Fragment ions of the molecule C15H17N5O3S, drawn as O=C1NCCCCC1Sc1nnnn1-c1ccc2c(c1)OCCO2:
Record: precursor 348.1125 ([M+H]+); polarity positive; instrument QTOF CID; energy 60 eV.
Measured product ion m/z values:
82.066 14 C5H8N+
84.082 20 C5H10N+
92.037 13
116.054 18 C5H10NS+
120.033 36
121.041 17
124.010 69
149.035 14
152.005 100 C4H2N5S+
153.012 58
176.059 20
181.008 23
